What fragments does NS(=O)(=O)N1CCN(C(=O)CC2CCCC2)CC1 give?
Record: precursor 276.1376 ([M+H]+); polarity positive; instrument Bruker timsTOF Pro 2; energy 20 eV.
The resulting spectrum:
5 to 30% | 149.0388 [C4H9N2O2S+]
over 30% | 83.0862 [C6H11+], 87.0924 [C4H11N2+], 111.0809 [C7H11O+], 166.0651 [C4H12N3O2S+], 197.1654 [C11H21N2O+], 276.1389 [C11H22N3O3S+]
